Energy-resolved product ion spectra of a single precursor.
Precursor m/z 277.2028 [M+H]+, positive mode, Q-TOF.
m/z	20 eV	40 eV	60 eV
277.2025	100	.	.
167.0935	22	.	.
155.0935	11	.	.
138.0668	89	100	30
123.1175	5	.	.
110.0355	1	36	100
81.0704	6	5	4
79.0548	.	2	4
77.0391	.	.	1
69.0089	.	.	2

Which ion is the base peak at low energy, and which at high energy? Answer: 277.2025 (C15H25N4O+) and 110.0355 (C4H4N3O+), respectively.
Deduce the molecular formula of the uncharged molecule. C15H24N4O. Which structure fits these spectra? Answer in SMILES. C1CCC(C2CCCN2C(=O)c2nn(CC)nc2C)C1. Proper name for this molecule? 4-(2-cyclopentylpyrrolidine-1-carbonyl)-2-ethyl-5-methyl-2H-1,2,3-triazole.
